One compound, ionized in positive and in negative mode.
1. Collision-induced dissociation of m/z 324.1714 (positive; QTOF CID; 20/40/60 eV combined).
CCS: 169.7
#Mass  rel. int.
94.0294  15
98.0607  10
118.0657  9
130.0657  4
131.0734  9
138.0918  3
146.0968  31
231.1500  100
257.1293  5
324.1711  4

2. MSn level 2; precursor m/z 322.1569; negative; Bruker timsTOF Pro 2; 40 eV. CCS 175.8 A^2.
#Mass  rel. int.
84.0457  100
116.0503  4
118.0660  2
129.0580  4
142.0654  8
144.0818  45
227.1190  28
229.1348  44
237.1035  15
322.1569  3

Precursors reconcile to 323.1641 from 324.1714 as [M+H]+; 323.1642 from 322.1569 as [M-H]-.
Formula	C19H21N3O2
Fragments	from the [M-H]- precursor, 237.1035 C15H13N2O-, 229.1348 C14H17N2O-, 227.1190 C14H15N2O-, 144.0818 C10H10N-, 84.0457 C4H6NO-
Smiles	C(CC1CN(C(=O)c2ccc[nH]2)c2ccccc21)N1CCCC1=O
